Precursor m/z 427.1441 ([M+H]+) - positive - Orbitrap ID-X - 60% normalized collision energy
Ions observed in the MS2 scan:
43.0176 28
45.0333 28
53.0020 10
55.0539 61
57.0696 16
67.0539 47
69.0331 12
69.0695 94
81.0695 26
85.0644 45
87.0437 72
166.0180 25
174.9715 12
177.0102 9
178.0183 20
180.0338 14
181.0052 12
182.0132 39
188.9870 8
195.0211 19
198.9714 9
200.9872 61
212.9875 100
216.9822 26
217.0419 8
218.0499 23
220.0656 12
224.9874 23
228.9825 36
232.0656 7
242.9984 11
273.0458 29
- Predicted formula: C22H28Cl2O4
- Structural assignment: CCCCC1(C2CCCC2)Cc2cc(OCCCC(=O)O)c(Cl)c(Cl)c2C1=O
- What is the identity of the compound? DCPIB
